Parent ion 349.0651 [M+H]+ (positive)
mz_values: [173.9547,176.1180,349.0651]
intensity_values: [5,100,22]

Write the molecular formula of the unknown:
C15H17BrN4O
Q: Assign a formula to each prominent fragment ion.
176.1180 C10H14N3+, 173.9547 C5H5BrNO+
double_bond_equivalents:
9
In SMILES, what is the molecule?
CCc1cnc(N2CCC(Oc3ccncc3Br)C2)nc1
Instrument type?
Orbitrap ID-X
CE:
NCE 20
